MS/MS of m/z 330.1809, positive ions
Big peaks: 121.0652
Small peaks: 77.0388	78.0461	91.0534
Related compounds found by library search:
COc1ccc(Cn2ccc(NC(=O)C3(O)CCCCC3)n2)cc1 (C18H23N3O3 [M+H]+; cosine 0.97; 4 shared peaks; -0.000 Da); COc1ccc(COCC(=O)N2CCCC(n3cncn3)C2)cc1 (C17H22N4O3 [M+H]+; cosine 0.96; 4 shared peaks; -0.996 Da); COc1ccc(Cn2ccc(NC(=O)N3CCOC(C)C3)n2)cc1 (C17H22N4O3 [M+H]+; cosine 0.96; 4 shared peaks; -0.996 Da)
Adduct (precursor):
[M+H]+
Molecular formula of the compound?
C18H23N3O3
Calculated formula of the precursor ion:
C18H24N3O3+
Annotated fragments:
121.0652 C8H9O+, 91.0534 C7H7+, 77.0388 C6H5+
List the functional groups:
amide, methoxy, benzene ring, piperidine, pyrazole
SMILES:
COc1ccc(COCC(=O)N2CCCC(c3ccn[nH]3)C2)cc1
Identify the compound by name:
2-[(4-methoxyphenyl)methoxy]-1-[3-(1H-pyrazol-5-yl)piperidin-1-yl]ethan-1-one
MS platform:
Bruker timsTOF Pro 2
Energy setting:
40 eV
CCS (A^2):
180.6
